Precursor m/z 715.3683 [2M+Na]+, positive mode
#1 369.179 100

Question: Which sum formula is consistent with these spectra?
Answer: C19H26N2O4
Question: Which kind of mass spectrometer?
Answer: Bruker timsTOF Pro 2
Question: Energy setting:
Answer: 60 eV
Question: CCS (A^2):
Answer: 277.6
